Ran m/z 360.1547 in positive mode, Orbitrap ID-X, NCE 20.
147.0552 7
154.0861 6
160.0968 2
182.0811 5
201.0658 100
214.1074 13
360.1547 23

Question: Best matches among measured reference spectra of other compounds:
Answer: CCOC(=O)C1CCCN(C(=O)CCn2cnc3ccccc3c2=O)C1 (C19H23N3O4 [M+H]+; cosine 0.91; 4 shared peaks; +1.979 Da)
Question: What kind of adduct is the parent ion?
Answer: [M+H]+
Question: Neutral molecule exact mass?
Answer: 359.1481
Question: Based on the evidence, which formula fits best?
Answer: C18H21N3O5
Question: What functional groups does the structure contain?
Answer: ester; amide; methoxy; benzene ring; pyrrolidine; pyrimidine
Question: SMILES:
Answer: COC(=O)C1CC(OC)CN1C(=O)CCn1cnc2ccccc2c1=O
